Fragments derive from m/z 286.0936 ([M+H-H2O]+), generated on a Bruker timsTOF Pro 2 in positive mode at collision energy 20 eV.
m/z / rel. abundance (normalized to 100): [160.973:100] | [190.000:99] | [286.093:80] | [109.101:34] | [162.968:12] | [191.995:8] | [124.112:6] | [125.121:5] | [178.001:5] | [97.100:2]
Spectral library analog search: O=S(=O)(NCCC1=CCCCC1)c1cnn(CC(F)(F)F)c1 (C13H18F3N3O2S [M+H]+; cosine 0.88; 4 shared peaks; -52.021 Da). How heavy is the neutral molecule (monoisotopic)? 303.0963. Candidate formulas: C13H21NO3S2 (+2.0 ppm), C7H19Cl2N7O2 (-2.8 ppm), C11H18FN5S2 (-6.2 ppm), C13H13F4N3O (-8.5 ppm), C8H19F2N5OS2 (-10.0 ppm); 40 CHNOPSFCl formulas within 10 ppm. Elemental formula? C13H21NO3S2. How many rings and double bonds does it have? 4. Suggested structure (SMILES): Cc1ccc(S(=O)(=O)NCC2(CO)CCCCC2)s1. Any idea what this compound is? N-{[1-(hydroxymethyl)cyclohexyl]methyl}-5-methylthiophene-2-sulfonamide.
